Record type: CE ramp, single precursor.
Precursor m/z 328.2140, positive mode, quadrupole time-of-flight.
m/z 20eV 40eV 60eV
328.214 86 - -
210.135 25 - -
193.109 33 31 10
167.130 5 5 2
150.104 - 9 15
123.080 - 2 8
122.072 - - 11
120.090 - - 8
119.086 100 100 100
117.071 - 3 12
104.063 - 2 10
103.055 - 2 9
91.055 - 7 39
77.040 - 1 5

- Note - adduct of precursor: [M+H]+
- Formula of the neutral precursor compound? C18H25N5O
- What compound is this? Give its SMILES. Cc1ccc(CNC(=O)N2CCC(c3nncn3C)CC2)c(C)c1
